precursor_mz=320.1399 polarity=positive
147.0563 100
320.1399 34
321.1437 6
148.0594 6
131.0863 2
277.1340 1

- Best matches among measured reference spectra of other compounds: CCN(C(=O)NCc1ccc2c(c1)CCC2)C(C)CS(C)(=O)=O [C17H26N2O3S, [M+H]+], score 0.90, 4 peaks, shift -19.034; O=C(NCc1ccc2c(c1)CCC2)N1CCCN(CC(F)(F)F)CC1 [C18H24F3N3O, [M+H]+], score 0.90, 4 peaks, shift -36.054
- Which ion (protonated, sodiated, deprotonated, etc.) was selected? [M+H]+
- Neutral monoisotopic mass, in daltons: 319.1321
- What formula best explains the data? C19H17N3O2
- Major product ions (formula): 147.0563 C8H7N2O+
- Precursor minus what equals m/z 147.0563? C11H11NO
- Unsaturation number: 13
- Enter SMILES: n1oc(-c2cccnc2)cc1C(=O)NCc1ccc2c(c1)CCC2
- Identified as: N-[(2,3-dihydro-1H-inden-5-yl)methyl]-5-(pyridin-3-yl)-1,2-oxazole-3-carboxamide
- Instrument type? Bruker timsTOF Pro 2
- Energy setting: 20 eV
- Collision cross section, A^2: 197.4
